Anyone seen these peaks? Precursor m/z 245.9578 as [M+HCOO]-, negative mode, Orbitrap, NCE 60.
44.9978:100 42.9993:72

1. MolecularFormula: C5H5BBrNO2
2. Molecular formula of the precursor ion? C6H6BBrNO4-
3. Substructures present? pyridine; aryl bromide
4. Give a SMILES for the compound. c1cc(B(O)O)cnc1Br
